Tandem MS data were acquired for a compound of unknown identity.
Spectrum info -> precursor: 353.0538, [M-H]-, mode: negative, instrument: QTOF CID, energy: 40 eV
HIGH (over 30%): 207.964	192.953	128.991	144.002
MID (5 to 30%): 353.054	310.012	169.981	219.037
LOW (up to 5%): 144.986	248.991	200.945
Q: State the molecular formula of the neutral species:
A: C16H16ClFN2O2S
Q: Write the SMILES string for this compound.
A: O=S(=O)(NC1CNCC1c1ccccc1)c1cc(F)cc(Cl)c1
Q: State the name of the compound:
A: rac-3-chloro-5-fluoro-N-[(3R,4S)-4-phenylpyrrolidin-3-yl]benzene-1-sulfonamide
